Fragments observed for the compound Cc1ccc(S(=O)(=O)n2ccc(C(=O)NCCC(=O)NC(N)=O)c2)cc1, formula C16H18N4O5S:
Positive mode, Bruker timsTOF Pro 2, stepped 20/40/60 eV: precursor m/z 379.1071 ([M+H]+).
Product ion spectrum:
> 30 % at m/z 91.054; 155.017; 248.038.
5–30 % at m/z 250.036; 319.074; 362.080.
≤ 5 % at m/z 157.013.
Ion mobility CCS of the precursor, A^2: 195.6
